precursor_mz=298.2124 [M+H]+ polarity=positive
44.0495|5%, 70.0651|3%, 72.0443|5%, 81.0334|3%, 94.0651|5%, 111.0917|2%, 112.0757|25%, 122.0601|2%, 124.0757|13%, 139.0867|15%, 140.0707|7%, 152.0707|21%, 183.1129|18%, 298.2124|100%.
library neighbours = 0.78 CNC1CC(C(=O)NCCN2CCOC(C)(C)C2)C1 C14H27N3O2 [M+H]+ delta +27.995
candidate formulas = C13H29F2N3S (+0.3 ppm), C15H27N3O3 (-0.4 ppm), C9H28N7O2P (+3.1 ppm), C8H24FN9O2 (+4.8 ppm); 7 CHNOPSFCl formulas within 5 ppm
formula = C15H27N3O3
fragments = 183.1129 C9H15N2O2+; 152.0707 C8H10NO2+; 140.0707 C7H10NO2+; 139.0867 C7H11N2O+; 124.0757 C7H10NO+; 112.0757 C6H10NO+; 94.0651 C6H8N+; 72.0443 C3H6NO+
rdbe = 4
name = N-[2-(3,3-dimethylmorpholin-4-yl)ethyl]-1-methyl-2-oxopiperidine-4-carboxamide
smiles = CN1CCC(C(=O)NCCN2CCOCC2(C)C)CC1=O
instrument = Orbitrap ID-X
collision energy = stepped or merged NCE 15/20/45/60
